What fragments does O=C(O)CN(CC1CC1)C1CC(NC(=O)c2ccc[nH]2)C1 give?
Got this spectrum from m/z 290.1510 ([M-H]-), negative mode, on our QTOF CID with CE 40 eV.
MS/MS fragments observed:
66.0358: 3 C4H4N-
91.0309: 13 C5H3N2-
109.0416: 67 C5H5N2O-
128.0717: 100 C6H10NO2-
135.0565: 17 C7H7N2O-
154.0872: 13 C8H12NO2-
161.0723: 6 C9H9N2O-
197.1298: 30 C10H17N2O2-
232.1457: 2 C13H18N3O-
